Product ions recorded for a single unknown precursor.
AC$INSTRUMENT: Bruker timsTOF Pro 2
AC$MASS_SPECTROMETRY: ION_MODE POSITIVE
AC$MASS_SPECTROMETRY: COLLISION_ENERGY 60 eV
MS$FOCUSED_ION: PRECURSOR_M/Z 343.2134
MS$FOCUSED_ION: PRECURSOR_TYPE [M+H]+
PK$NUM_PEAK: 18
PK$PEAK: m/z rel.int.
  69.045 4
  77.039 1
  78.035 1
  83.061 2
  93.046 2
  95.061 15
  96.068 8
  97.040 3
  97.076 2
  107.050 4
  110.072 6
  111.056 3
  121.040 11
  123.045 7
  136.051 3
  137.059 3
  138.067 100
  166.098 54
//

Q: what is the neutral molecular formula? C19H26N4O2. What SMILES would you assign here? C1(C)(C)CN(C(=O)Nc2c(C)nn(CC)c2C)Cc2ccccc2O1.
